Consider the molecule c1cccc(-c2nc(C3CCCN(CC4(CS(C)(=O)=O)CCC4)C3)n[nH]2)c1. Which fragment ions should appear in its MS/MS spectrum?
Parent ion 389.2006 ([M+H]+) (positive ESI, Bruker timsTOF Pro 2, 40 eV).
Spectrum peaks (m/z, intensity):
strong (>30%): 229.1454 [C13H17N4+] 389.2013 [C20H29N4O2S+] 200.1189 [C12H14N3+] 81.0703 [C6H9+] 227.1292 [C13H15N4+]
medium (5-30%): 361.1692 [C18H25N4O2S+] 282.1836 198.1029 [C12H12N3+] 281.1761 [C17H21N4+] 172.0875 [C10H10N3+] 79.0546 [C6H7+] 212.1187 [C13H14N3+] 160.0871 [C9H10N3+] 239.1297 [C14H15N4+] 241.1446 [C14H17N4+] 81.0009 [CH5O2S+] 309.2066 [C19H25N4+]
weak (<5%): 267.1607 [C16H19N4+] 387.1860 137.1202 [C9H15N+]
